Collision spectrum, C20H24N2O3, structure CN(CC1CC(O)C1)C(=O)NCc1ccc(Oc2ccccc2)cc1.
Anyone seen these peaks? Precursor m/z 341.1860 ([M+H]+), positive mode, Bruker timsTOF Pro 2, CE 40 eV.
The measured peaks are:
67.0545(0.071) C5H7+
77.0388(0.027) C6H5+
88.0398(0.043)
98.0968(0.080) C6H12N+
107.0494(0.023) C7H7O+
116.1077(0.081) C6H14NO+
129.0700(0.022)
142.0869(0.056) C7H12NO2+
153.0705(0.050) C12H9+
154.0775(0.030) C12H10+
155.0861(0.224) C12H11+
183.0812(1.000) C13H11O+
CCS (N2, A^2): 190.6
